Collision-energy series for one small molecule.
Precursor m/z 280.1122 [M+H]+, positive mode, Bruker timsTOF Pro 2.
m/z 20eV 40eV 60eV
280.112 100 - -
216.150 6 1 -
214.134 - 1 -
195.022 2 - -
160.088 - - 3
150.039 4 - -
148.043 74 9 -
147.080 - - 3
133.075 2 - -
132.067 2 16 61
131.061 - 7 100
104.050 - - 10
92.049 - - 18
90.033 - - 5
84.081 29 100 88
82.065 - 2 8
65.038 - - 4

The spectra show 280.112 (C13H18N3O2S+) as the strongest signal at low energy, with 131.061 (C8H7N2+) taking its place at high energy.
What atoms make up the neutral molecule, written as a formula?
C13H17N3O2S
Suggested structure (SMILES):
Cc1nc2ccccc2n1S(=O)(=O)N1CCCCC1
